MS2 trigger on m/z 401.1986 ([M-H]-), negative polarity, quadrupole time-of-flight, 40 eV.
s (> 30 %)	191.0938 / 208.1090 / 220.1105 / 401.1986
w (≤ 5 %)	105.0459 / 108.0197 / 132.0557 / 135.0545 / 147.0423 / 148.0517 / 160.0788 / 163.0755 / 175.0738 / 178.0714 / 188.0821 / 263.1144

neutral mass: 402.2067
precursor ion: C21H26FN4O3-
fragments: 263.1144 C12H15N4O3-, 208.1090 C10H14N3O2-, 191.0938 C9H11N4O-, 188.0821 C10H10N3O-, 132.0557 C7H6N3-, 108.0197 C4H2N3O-
formula: C21H27FN4O3
rdbe: 10
groups: amide, methoxy, benzene ring, piperidine, pyrazole, aryl fluoride
smiles: COCC(=O)Nc1c[nH]nc1C1CCCN(C(=O)C(C)(C)c2ccc(F)cc2)C1
name: N-(3-{1-[2-(4-fluorophenyl)-2-methylpropanoyl]piperidin-3-yl}-1H-pyrazol-4-yl)-2-methoxyacetamide
